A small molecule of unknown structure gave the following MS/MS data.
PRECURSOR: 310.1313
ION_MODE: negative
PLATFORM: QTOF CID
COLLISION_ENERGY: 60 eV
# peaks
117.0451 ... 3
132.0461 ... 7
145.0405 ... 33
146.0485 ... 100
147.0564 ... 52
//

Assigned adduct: [M-H]-. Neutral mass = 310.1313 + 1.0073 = 311.1386 Da.
formula_candidates=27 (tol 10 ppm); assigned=C16H17N5O2; error=+1.1 ppm; rdbe=11
Taking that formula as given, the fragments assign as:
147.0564 C8H7N2O-, loss of C8H9N3O
145.0405 C8H5N2O-, loss of C8H11N3O
132.0461 C8H6NO-, loss of C8H10N4O
Fragment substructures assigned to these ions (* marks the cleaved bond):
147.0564 *N(*)c1nc2cc(C)ccc2o1
145.0405 *N(*)c1nc2cc(C)ccc2o1
132.0461 *c1nc2cc(C)ccc2o1
What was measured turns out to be Cc1ccc2oc(N3CCN(C(=O)c4cn[nH]c4)CC3)nc2c1, i.e. C16H17N5O2.
